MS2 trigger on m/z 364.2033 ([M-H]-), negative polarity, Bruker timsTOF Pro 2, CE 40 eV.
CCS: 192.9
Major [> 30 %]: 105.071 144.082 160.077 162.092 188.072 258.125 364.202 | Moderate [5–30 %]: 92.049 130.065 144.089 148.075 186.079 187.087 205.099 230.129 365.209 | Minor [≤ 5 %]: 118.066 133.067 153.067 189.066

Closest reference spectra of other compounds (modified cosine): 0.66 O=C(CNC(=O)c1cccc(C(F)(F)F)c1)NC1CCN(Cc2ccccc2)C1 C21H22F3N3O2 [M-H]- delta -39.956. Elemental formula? C22H27N3O2. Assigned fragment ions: 258.125 C14H16N3O2-; 188.072 C11H10NO2-; 162.092 C10H12NO-; 160.077 C10H10NO-; 144.082 C10H10N-. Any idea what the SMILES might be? Cc1cc(C)cc(C(=O)NCC(=O)NCC2CCN(c3ccccc3)C2)c1.
